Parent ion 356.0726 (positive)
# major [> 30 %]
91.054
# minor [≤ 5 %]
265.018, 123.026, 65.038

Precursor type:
[M+H]+
Possible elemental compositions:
C9H9F4N7O4 (+0.3 ppm), C15H10FN7OS (+0.5 ppm), C17H14ClN5S (-1.5 ppm), C9H17F3NO8P (+2.6 ppm); 59 CHNOPSFCl formulas within 5 ppm
What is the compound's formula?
C17H14ClN5S
Lost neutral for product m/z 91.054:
C10H8ClN5S
How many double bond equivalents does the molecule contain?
13
Tentative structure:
Clc1cccc(N2C=Nn3c(nnc3SCc3ccccc3)C2)c1
Which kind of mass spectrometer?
Orbitrap ID-X
CE:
NCE 45%
